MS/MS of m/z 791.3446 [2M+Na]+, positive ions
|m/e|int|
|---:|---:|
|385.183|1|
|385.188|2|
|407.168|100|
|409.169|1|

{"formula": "C18H23F3N4O2", "instrument": "Bruker timsTOF Pro 2", "collision_energy": "20 eV", "ccs": "274.0"}
